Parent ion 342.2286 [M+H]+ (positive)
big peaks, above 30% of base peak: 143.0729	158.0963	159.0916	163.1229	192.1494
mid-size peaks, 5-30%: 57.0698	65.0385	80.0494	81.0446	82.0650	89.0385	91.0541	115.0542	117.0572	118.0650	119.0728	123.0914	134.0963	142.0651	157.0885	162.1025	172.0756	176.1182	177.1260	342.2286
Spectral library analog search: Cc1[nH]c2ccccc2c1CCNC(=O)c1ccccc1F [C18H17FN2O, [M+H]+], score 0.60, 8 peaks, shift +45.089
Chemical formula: C19H27N5O
Annotated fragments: 192.1494 C11H18N3+, 159.0916 C10H11N2+, 158.0963 C11H12N+
Connectivity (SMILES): CC(C)n1ccc(CC(=O)N2CCc3nc(C(C)(C)C)ncc3C2)n1
Instrument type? Orbitrap ID-X, MSn scans merged into one pseudo-MS2
Energy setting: NCE 20/40/45/60 merged
